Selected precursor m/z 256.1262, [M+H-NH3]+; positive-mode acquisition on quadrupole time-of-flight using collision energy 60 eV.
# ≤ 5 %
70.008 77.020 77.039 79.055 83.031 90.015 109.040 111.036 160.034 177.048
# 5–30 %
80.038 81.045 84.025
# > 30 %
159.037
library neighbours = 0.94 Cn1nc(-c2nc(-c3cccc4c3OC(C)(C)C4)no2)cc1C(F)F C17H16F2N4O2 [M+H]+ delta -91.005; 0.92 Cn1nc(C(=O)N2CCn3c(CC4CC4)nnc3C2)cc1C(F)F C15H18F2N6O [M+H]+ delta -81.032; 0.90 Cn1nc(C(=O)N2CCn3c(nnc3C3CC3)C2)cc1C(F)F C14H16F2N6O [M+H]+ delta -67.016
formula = C12H18F2N4O
fragments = 159.037 C6H5F2N2O+; 111.036 C5H4FN2+; 81.045 C4H5N2+
smiles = Cn1nc(C(=O)NC(C)(CN)C2CC2)cc1C(F)F
